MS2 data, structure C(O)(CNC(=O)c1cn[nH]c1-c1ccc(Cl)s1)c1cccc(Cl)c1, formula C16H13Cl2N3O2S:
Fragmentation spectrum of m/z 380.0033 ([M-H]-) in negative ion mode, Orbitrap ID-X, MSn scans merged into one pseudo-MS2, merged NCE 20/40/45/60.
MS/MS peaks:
above 30% of base peak: 117.988	118.996	147.002 [C7H3N2S-]	170.036	171.044	190.008 [C8H4N3OS-]	202.008 [C9H4N3OS-]	380.003 [C16H12Cl2N3O2S-]. 5-30%: 57.976	75.024 [C6H3-]	182.979 [C7H4ClN2S-]	344.027 [C16H11ClN3O2S-].
